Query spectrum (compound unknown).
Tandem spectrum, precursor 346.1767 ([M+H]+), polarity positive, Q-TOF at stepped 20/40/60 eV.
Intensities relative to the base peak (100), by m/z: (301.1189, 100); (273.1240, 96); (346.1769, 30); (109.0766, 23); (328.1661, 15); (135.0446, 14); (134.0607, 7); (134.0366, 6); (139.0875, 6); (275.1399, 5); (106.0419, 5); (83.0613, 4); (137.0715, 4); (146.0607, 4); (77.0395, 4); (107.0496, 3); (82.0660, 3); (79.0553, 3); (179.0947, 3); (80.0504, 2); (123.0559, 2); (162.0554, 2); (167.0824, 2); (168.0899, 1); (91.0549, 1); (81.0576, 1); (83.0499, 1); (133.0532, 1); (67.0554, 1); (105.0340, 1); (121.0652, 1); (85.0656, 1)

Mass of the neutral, [M+H]+ basis: 346.1767 - 1.0073 = 345.1694 Da
47 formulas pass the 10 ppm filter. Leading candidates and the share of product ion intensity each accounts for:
C11H23N9O2S -0.3 ppm, 99%
C18H23N3O4 +1.6 ppm, 99%
C13H24ClN7O2 +4.1 ppm, 97%
C12H24N7O3P +4.6 ppm, 100%
C11H20FN9O3 +6.1 ppm, 100%
Fragment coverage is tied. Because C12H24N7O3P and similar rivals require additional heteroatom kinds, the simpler C18H23N3O4 is chosen (+1.6 ppm; RDBE 9).
Given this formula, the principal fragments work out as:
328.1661 C18H22N3O3+, loss of water (H2O)
301.1189 C16H17N2O4+, loss of dimethylamine or ethylamine (C2H7N)
273.1240 C15H17N2O3+, loss of C3H7NO
135.0446 C8H7O2+, loss of C10H17N3O2
109.0766 C6H9N2+, loss of C12H15NO4
Bond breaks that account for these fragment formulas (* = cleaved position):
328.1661 *CCCC(C*)c1nnc(COc2c(C)cccc2C(=O)NCC)o1
301.1189 *C(=O)c1cccc(C)c1OCc1nnc(C2CCCOC2)o1
273.1240 *c1cccc(C)c1OCc1nnc(C2CCCOC2)o1
135.0446 *Oc1c(C)cccc1C(*)=O
Solution: N-ethyl-3-methyl-2-{[5-(oxan-3-yl)-1,3,4-oxadiazol-2-yl]methoxy}benzamide (C18H23N3O4), SMILES CCNC(=O)c1cccc(C)c1OCc1nnc(C2CCCOC2)o1.
